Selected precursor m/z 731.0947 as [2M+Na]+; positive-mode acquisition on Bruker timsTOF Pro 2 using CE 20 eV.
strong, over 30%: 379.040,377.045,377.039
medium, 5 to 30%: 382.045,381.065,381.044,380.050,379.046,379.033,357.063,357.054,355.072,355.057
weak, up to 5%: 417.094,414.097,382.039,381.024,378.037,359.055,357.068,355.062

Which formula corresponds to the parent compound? C16H16Cl2N2O3. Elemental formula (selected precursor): C32H32Cl4N4NaO6+.
